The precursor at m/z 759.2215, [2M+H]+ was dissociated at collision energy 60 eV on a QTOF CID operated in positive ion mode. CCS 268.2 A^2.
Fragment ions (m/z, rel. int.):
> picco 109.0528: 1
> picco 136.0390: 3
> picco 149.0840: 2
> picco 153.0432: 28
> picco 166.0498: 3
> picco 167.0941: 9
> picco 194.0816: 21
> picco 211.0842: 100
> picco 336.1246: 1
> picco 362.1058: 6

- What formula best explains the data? C18H21NO6S
- Detected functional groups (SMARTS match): carboxylic acid, alcohol, aniline nitrogen, sulfonamide, benzene ring
- Output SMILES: O=C(O)c1ccc(NS(=O)(=O)c2ccc(CC)cc2)c(OCCCO)c1
